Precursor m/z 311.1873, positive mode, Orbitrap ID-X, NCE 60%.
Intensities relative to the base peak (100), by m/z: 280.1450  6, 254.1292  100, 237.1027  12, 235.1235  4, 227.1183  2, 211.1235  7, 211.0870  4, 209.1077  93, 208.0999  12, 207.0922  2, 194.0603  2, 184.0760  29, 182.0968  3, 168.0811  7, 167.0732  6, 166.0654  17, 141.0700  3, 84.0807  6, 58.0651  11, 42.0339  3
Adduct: [M+H]+
Formula: C18H22N4O
Smiles: Cc1ccccc1-c1cc(N2CCN(C)CC2)ncc1C(N)=O
